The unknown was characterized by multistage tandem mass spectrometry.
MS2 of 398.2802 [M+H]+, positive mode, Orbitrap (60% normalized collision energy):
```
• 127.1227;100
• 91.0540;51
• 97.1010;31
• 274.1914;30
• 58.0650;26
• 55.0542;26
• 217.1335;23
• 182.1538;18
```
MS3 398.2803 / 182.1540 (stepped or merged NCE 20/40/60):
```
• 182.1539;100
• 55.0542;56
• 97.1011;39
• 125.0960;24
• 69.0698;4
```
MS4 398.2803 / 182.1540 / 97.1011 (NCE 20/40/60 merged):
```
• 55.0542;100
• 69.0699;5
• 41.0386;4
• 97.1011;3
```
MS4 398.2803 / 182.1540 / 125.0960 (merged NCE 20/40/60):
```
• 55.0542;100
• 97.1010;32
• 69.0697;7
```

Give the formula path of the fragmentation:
C24H36N3O2+, minus C13H16N2O gives C11H20NO+, minus C4H7NO gives C7H13+
C24H36N3O2+, minus C13H16N2O gives C11H20NO+, minus C3H7N gives C8H13O+
1. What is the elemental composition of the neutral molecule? C24H35N3O2
2. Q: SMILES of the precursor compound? O=C(CC1CCCCC1)N1CCCN(C2CCN(Cc3ccccc3)C2=O)CC1
